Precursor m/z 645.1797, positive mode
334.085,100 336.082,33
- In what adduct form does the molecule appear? [2M+Na]+
- Molecular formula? C13H15ClFN5O
- Which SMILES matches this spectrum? CNC(=O)NCc1cn(C(C)c2cccc(Cl)c2F)nn1
- Compound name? 1-({1-[1-(3-chloro-2-fluorophenyl)ethyl]-1H-1,2,3-triazol-4-yl}methyl)-3-methylurea
- Instrument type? Bruker timsTOF Pro 2
- Energy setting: stepped 20/40/60 eV
- Collision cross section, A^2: 236.1
